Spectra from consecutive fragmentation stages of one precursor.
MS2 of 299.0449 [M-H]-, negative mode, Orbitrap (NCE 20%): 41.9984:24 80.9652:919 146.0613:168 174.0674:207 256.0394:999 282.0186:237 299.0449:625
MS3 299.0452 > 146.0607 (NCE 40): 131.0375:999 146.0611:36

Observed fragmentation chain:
C10H11N4O5S- -(CH3N3O4S)-> C9H8NO-
{"formula": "C10H12N4O5S", "smiles": "CN1c2cc(O)c(N=NC(N)=O)cc2CC1S(=O)(=O)O", "name": "Carbazochrome sulfonic acid"}
